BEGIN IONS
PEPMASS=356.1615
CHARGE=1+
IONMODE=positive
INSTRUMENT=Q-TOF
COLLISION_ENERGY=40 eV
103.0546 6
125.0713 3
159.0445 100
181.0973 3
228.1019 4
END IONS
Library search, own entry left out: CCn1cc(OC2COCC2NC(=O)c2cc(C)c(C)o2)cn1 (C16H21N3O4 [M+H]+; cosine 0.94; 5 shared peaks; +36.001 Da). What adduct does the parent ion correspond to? [M+H]+. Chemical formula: C19H21N3O4. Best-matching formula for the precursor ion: C19H22N3O4+. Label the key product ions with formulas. 228.1019 C14H14NO2+, 159.0445 C10H7O2+, 103.0546 C8H7+. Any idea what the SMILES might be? CCn1cc(OC2COCC2NC(=O)c2oc3ccccc3c2C)cn1.
